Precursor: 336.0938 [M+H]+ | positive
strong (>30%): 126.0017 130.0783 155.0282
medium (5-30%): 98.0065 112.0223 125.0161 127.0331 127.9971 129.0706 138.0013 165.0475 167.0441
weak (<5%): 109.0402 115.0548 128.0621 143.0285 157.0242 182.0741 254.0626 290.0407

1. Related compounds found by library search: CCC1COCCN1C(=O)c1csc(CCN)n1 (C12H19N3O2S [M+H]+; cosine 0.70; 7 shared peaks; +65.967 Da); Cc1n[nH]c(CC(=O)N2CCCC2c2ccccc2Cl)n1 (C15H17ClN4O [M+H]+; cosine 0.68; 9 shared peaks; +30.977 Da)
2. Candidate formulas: C16H18ClN3OS (+1.8 ppm), C9H20F2N3O4PS (-4.5 ppm), C11H18ClF4N3S (+5.7 ppm), C13H13F4N3O3 (-8.3 ppm); 80 CHNOPSFCl formulas within 10 ppm
3. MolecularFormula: C16H18ClN3OS
4. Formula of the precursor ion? C16H19ClN3OS+
5. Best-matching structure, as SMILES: NCCc1nc(C(=O)N2CCCC2c2ccccc2Cl)cs1
6. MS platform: Bruker timsTOF Pro 2
7. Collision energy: 40 eV
8. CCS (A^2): 174.5
